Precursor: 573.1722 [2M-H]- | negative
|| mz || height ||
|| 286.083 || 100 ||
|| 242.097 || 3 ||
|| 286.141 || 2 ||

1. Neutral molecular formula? C14H13N3O4
2. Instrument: Bruker timsTOF Pro 2
3. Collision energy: 20 eV
4. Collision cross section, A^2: 222.8
